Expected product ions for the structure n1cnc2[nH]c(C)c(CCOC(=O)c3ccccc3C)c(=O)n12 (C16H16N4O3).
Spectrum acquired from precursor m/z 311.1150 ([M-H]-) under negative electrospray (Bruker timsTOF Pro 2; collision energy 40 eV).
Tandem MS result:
91.055|96
135.045|100
175.063|6
Collision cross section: 247.9
